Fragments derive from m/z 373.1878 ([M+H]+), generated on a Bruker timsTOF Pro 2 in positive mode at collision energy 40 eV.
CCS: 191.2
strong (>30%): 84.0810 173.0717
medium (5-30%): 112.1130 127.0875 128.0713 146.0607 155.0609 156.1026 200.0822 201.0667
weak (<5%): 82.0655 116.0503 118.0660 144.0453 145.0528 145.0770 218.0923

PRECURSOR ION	C19H25N4O4+
FRAGMENTS	201.0667 C11H9N2O2+, 200.0822 C11H10N3O+, 173.0717 C10H9N2O+, 127.0875 C6H11N2O+, 84.0810 C5H10N+
FORMULA	C19H24N4O4
SMILES	CCOC(=O)N1CCC(NC(=O)Cc2nn(C)c(=O)c3ccccc23)CC1
